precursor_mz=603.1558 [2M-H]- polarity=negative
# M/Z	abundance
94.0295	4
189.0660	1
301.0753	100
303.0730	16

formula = C16H15ClN2O2
smiles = c1ccc(=O)[nH]c1C(=O)N1CCCC1c1ccccc1Cl
instrument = Bruker timsTOF Pro 2
collision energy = 40 eV
ccs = 226.3
